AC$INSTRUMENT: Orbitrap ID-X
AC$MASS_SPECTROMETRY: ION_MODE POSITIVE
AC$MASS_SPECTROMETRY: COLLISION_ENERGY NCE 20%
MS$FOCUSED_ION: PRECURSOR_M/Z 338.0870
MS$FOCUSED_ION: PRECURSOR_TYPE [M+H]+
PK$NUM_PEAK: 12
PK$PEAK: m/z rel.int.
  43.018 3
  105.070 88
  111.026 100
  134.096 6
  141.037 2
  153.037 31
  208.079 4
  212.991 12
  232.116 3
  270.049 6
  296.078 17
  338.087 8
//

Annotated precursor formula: C16H20NO3S2+. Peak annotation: 153.037 C8H9OS+, 111.026 C6H7S+, 105.070 C8H9+. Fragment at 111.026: C6H7S+. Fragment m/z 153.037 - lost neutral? C8H11NO2S. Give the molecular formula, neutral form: C16H19NO3S2. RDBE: 8. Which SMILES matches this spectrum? CC(=O)c1ccc(CCNS(=O)(=O)CCc2ccccc2)s1.
